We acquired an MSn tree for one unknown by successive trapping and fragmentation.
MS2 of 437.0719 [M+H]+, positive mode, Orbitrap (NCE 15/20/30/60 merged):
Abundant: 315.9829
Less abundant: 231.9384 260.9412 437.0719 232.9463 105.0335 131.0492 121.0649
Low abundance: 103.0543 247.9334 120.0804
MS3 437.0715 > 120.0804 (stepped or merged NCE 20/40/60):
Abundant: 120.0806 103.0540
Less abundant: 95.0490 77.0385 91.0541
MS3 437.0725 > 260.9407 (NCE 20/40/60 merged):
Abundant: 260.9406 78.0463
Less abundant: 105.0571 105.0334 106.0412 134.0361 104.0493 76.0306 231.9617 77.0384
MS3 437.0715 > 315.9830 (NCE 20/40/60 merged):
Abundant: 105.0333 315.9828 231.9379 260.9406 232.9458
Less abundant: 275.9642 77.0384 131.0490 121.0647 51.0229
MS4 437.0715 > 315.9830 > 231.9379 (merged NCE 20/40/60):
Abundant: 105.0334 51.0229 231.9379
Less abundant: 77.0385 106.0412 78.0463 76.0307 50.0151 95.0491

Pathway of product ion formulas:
C19H22IN2O2+ -(C11H12INO2)-> C8H10N+
C19H22IN2O2+ -(C11H16N2)-> C8H6IO2+
C19H22IN2O2+ -(C8H11N)-> C11H11INO2+ -(C4H6NO)-> C7H5IO+
Formula: C19H21IN2O2
Smiles: CCOc1cc(CNCCc2ccccc2)cc(I)c1OCC#N
Name: (2-ethoxy-6-iodo-4-{[(2-phenylethyl)amino]methyl}phenoxy)acetonitrile
